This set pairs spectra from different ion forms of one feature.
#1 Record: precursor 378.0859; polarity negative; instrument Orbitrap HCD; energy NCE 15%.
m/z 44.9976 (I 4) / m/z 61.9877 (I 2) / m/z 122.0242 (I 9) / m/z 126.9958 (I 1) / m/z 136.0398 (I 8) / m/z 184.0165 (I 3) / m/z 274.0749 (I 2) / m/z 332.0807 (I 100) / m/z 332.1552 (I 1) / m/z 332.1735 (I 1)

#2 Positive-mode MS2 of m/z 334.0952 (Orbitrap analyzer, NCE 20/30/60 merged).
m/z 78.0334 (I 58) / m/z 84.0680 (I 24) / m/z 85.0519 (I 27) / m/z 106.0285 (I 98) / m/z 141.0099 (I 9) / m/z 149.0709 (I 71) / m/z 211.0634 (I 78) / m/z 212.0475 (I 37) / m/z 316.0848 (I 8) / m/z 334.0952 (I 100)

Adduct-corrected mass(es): 333.0877 from 378.0859 as [M+HCOO]-; 333.0879 from 334.0952 as [M+H]+.
Formula	C16H16ClN3O3
Fragments	from the [M+H]+ precursor, 212.0475 C10H11ClNO2+; 211.0634 C10H12ClN2O+; 149.0709 C8H9N2O+; 106.0285 C6H4NO+; 78.0334 C5H4N+
Smiles	O=C(COc1ccccc1Cl)NCCNC(=O)c1cccnc1
